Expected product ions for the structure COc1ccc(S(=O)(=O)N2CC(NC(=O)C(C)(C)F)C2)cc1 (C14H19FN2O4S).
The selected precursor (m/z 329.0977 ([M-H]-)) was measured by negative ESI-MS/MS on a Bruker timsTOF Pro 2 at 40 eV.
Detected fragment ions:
```
83.0501,"100" <C5H7O->
110.0616,"74" <C6H8NO->
125.0963,"17"
171.0105,"87"
```
CCS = 188.1
